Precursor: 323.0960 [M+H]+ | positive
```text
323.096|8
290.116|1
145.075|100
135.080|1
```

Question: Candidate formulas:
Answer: C17H14N4OS (-0.3 ppm), C15H16FN2O3P (+1.4 ppm), C10H20F2O7S (-3.3 ppm), C14H20F2O2S2 (+4.5 ppm), C12H9F3N8 (-4.7 ppm); 35 CHNOPSFCl formulas within 5 ppm
Question: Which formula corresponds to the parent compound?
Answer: C17H14N4OS
Question: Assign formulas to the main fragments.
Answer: 145.075 C9H9N2+
Question: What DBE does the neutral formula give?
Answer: 13
Question: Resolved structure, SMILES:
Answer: Cn1c(CSc2nc(=O)c3ccccc3[nH]2)nc2ccccc21
Question: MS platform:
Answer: Orbitrap ID-X
Question: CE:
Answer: NCE 20%
